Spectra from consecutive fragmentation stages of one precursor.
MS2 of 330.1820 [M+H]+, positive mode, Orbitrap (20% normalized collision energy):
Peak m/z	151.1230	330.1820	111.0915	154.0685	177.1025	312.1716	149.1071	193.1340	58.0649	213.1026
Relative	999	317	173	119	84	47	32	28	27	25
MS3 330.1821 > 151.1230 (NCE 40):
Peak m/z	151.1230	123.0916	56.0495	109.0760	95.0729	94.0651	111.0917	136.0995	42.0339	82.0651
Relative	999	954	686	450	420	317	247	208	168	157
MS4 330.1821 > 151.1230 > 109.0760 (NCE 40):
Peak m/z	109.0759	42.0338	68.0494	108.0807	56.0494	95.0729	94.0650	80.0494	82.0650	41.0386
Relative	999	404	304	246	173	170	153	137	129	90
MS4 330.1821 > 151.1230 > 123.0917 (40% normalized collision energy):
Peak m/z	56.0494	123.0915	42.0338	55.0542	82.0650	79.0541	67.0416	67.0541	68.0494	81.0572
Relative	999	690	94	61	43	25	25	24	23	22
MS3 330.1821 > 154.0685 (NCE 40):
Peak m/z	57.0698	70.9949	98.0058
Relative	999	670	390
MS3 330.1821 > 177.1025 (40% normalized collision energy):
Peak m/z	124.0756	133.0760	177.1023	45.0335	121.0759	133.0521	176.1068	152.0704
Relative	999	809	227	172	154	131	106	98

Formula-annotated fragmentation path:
C18H24N3O3+ -(C9H9NO3)-> C9H15N2+ -(C3H6)-> C6H9N2+
C18H24N3O3+ -(C9H9NO3)-> C9H15N2+ -(C2H4)-> C7H11N2+
C18H24N3O3+ -(C8H11NO2)-> C10H13N2O+
Q: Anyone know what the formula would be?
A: C18H23N3O3
Q: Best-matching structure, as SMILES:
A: CCC(NC(=O)Cc1cccc(C(=O)O)c1)c1c(C)nn(C)c1C
